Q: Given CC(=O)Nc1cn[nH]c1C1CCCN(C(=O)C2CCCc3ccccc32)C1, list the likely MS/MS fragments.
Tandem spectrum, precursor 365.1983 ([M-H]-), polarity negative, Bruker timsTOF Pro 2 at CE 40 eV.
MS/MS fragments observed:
138.0676   9 | 150.0678   4 | 165.1146   7 | 207.1252   100
Collision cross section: 191.8
